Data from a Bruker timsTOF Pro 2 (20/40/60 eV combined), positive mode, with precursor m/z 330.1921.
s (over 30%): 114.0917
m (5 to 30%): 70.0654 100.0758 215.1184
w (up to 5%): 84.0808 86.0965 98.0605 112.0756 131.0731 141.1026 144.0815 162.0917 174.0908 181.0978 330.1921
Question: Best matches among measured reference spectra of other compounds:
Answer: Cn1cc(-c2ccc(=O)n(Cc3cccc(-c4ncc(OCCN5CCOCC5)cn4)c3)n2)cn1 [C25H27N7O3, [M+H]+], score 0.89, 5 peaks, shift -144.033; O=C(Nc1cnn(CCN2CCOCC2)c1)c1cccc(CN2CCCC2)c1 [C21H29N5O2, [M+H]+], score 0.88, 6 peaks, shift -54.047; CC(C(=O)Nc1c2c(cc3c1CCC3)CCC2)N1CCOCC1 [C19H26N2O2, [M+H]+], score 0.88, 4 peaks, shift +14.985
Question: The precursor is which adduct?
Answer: [M+H]+
Question: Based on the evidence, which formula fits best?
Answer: C17H23N5O2
Question: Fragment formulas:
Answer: 114.0917 C6H12NO+, 100.0758 C5H10NO+, 70.0654 C4H8N+
Question: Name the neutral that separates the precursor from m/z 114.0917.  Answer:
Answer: C11H12N4O
Question: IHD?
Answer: 9
Question: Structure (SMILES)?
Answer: c1(C(=O)Nc2c(C)cccc2C)cn(CCN2CCOCC2)nn1
